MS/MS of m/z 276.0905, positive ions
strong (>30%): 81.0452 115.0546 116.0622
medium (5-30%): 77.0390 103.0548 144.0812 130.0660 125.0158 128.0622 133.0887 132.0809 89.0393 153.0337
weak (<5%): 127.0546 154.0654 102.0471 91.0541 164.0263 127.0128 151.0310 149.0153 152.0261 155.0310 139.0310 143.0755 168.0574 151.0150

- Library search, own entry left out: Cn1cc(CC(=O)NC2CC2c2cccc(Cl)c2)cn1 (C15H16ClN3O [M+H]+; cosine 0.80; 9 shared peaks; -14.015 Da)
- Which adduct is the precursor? [M+H-CH3OH]+
- Chemical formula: C15H18ClN3O2
- How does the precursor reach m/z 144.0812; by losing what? C4H5ClN2O
- 2D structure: C(C(=O)NC(C)C(OC)c1ccc(Cl)cc1)n1cccn1
- Instrument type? Bruker timsTOF Pro 2
- CE: 60 eV
- Collision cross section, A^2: 163.3
